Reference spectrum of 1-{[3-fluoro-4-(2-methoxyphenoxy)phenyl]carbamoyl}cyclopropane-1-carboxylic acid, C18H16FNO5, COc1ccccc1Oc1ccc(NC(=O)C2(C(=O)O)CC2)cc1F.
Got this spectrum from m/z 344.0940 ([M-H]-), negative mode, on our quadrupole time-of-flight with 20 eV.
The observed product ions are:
Large, above 30% of base peak: 300.1051
Medium, 5-30%: 232.0785, 344.0950
Small, below 5%: 193.0549
